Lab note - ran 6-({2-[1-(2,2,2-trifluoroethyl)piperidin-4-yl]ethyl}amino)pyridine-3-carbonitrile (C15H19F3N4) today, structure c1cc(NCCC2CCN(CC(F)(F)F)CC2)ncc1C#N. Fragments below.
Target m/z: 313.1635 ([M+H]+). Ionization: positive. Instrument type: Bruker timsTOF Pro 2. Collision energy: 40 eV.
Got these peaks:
big peaks (>30%):
112.037 [C3H5F3N+], 126.053 [C4H7F3N+], 132.056 [C7H6N3+], 138.053 [C5H7F3N+], 194.116 [C9H15F3N+]
mid-size peaks (5-30%):
92.031 [C3H4F2N+], 103.030 [C6H3N2+], 110.022 [C3H3F3N+], 120.056 [C6H6N3+], 146.072 [C8H8N3+], 166.084 [C7H11F3N+], 214.134 [C13H16N3+]
Ion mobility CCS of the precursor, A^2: 174.5
